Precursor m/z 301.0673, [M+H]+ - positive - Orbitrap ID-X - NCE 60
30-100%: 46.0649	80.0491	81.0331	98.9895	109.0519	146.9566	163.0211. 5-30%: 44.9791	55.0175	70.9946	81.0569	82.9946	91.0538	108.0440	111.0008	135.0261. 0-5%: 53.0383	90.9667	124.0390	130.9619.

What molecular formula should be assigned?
C12H16N2O3S2
Any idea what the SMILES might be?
CN(C)C(CNS(=O)(=O)c1cccs1)c1ccco1
